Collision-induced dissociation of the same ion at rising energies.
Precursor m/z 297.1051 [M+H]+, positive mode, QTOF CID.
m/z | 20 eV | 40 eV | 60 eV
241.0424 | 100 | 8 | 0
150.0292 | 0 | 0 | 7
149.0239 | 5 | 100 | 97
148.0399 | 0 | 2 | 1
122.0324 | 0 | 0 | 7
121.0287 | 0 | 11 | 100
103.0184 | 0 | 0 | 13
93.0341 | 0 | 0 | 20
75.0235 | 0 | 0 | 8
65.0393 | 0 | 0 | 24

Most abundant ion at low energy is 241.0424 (C10H7F2N2O3+); at high energy it is 121.0287 (C7H5O2+).
- Annotate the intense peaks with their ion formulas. 241.0424 C10H7F2N2O3+, 121.0287 C7H5O2+, 103.0184 C7H3O+
- Provide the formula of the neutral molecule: C14H14F2N2O3
- Give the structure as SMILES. c1(C(=O)OC(C)(C)C)ccc(-c2nnc(C(F)F)o2)cc1
